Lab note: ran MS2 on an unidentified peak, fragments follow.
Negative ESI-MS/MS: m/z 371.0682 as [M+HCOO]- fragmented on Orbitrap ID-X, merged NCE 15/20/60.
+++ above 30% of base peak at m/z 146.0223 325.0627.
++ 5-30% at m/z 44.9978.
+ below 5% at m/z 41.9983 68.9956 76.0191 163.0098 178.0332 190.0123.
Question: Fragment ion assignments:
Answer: 325.0627 C15H12F3N2OS-; 178.0332 C9H8NOS-; 146.0223 C6H3F3N-; 68.9956 CF3-
Question: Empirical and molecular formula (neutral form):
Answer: C15H13F3N2OS
Question: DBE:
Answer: 9
Question: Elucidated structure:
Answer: O=C(NCC1(c2ccsc2)CC1)c1ccc(C(F)(F)F)nc1
